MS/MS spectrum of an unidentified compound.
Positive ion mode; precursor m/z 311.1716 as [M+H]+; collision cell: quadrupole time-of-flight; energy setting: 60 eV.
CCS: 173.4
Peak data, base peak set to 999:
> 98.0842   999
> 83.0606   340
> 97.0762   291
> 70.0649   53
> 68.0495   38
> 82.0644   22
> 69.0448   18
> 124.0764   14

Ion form [M+H]+; neutral M computed as 311.1716 - 1.0073 = 310.1643.
Mass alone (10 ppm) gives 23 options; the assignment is C14H22N4O4, error +0.7 ppm, RDBE 6.
Major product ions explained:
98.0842 C5H10N2+, loss of C9H13N2O4
97.0762 C5H9N2+, loss of C9H14N2O4
83.0606 C4H7N2+, loss of C10H16N2O4
70.0649 C4H8N+, loss of C10H15N3O4
68.0495 C4H6N+, loss of C10H17N3O4
Formula C14H22N4O4 - structure CCc1nc(CN2CCN(C3(C(=O)O)CCOC3)CC2)no1.
